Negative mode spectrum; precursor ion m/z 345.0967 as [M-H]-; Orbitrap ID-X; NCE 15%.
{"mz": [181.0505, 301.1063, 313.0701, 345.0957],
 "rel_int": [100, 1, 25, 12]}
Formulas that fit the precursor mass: C17H13F3N4O (-0.5 ppm), C10H22N2O9S (-1.8 ppm), C18H18O7 (-3.7 ppm); 47 CHNOPSFCl formulas within 5 ppm. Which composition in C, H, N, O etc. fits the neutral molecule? C18H18O7. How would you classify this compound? Benzophenones. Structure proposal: COC(=O)c1cc(O)cc(OC)c1C(=O)c1c(O)cc(C)cc1OC. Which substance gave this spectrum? Monomethylsulochrin.
